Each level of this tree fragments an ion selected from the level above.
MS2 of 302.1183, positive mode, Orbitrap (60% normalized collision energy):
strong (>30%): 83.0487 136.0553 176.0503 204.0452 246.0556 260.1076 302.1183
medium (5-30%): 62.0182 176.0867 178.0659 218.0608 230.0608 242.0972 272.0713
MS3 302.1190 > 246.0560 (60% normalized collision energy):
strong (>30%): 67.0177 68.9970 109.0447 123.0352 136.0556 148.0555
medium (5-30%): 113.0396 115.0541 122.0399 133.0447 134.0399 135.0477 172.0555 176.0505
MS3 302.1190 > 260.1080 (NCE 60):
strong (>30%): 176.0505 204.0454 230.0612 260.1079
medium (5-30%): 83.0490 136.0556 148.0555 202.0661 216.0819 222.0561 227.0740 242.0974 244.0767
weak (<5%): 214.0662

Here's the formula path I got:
C17H17FNO3+ -(C4H8)-> C13H9FNO3+
C17H17FNO3+ -(C2H2O)-> C15H15FNO2+
{"adduct": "[M+H]+", "formula": "C17H16FNO3", "smiles": "c12c(O)cc(=O)n(-c3ccc(F)cc3)c1CC(C)(C)CC2=O"}
